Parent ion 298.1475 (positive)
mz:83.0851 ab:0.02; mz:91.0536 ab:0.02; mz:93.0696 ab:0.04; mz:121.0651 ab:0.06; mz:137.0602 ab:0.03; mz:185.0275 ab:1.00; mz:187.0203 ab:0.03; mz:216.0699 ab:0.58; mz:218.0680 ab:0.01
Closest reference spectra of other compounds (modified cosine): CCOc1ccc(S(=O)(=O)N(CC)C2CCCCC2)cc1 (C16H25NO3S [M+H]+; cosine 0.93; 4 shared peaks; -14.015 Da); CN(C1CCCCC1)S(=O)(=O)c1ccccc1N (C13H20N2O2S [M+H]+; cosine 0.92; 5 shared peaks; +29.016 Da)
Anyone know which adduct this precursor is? [M+H]+
State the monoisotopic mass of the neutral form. 297.1399
So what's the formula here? C15H23NO3S
What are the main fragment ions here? 216.0699 C9H14NO3S+, 185.0275 C8H9O3S+, 121.0651 C8H9O+, 93.0696 C7H9+
Inferred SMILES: COc1ccc(C)cc1S(=O)(=O)N(C)C1CCCCC1
MS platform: Bruker timsTOF Pro 2
CE: 20 eV
Collision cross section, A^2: 163.5
